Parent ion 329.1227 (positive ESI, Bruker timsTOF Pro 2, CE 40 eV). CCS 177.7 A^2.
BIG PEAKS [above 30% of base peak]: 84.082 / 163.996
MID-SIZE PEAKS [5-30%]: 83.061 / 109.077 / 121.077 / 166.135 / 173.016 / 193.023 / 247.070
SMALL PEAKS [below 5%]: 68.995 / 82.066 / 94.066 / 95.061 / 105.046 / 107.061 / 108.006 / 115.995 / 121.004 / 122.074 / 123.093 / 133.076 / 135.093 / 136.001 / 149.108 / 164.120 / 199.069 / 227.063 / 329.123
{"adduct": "[M+H]+", "formula": "C14H15F3N4O2", "smiles": "Cc1n[nH]cc1C1CCN(C(=O)c2conc2C(F)(F)F)CC1"}
